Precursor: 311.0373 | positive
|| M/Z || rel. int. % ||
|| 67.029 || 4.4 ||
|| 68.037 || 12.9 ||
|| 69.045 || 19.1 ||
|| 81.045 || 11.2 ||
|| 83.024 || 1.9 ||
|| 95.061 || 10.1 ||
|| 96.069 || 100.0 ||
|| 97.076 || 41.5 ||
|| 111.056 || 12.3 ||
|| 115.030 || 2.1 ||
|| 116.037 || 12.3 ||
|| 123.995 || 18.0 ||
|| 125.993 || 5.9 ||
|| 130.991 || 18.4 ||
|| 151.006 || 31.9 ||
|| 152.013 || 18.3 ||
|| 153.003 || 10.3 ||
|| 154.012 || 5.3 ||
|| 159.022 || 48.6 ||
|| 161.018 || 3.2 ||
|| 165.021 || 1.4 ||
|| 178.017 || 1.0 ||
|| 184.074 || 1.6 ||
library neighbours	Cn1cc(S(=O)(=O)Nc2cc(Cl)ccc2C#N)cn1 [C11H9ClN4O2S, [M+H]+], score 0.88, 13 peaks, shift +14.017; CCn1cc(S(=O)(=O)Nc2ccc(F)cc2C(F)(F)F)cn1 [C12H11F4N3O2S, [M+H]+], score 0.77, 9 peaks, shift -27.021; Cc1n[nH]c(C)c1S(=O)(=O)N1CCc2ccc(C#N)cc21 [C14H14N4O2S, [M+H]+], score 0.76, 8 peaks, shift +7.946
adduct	[M+H]+
formula	C12H11ClN4O2S
fragments	159.022 C5H7N2O2S+, 151.006 C7H4ClN2+, 130.991 C3H3N2O2S+, 123.995 C6H3ClN+, 97.076 C5H9N2+, 96.069 C5H8N2+, 69.045 C3H5N2+, 68.037 C3H4N2+
rdbe	9
smiles	CCn1cc(S(=O)(=O)Nc2cc(Cl)ccc2C#N)cn1
instrument	Bruker timsTOF Pro 2
collision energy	40 eV
ccs	167.7
